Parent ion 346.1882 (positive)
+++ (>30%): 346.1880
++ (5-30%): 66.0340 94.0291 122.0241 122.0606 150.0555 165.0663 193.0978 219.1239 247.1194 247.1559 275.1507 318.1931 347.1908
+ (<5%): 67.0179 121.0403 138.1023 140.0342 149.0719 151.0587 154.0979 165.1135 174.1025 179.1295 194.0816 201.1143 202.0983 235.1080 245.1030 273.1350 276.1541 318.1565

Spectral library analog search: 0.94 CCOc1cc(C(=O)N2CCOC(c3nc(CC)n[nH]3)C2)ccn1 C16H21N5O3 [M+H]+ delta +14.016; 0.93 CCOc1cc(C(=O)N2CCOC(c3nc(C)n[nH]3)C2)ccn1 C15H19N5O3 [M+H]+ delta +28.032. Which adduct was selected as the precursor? [M+H]+. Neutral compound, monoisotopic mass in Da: 345.1801. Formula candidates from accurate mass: C17H23N5O3 (+2.4 ppm), C12H23F4N5O2 (+6.2 ppm), C10H28FN7OS2 (+8.2 ppm); 36 CHNOPSFCl formulas within 10 ppm. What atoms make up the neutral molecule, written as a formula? C17H23N5O3. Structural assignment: CCOc1cc(C(=O)N2CCOC(c3nc(C(C)C)n[nH]3)C2)ccn1. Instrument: Bruker timsTOF Pro 2. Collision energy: stepped 20/40/60 eV. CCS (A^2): 186.4.
